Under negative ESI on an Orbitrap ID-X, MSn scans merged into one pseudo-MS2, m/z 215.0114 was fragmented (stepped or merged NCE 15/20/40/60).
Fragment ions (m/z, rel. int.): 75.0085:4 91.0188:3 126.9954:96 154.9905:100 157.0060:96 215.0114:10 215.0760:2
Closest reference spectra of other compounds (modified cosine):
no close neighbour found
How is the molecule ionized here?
[M-H]-
What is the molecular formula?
C9H9ClO4
So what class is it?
Benzenoids > Benzene and substituted derivatives > Phenoxyacetic acid derivatives
Molecule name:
Cloxyfonac
Deduced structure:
O=C(O)COc1ccc(Cl)cc1CO
